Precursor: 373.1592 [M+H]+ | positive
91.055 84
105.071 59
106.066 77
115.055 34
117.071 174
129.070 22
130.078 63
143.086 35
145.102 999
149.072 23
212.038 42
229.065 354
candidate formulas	C20H24N2O3S (+3.1 ppm), C11H21N10O3P (-4.4 ppm), C13H18F6N6 (+5.9 ppm), C20H27ClF2S (+7.8 ppm); 92 CHNOPSFCl formulas within 10 ppm
formula	C20H24N2O3S
fragments	145.102 C11H13+, 130.078 C10H10+, 117.071 C9H9+, 106.066 C7H8N+, 91.055 C7H7+
diagnostic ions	91.055 = benzyl/tropylium
groups	amide, aniline nitrogen, sulfonamide, benzene ring
smiles	Cc1ccc(C(=O)NC2CC(C)(C)c3ccccc32)cc1NS(C)(=O)=O
instrument	Bruker timsTOF Pro 2
collision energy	20/40/60 eV combined
ccs	194.4
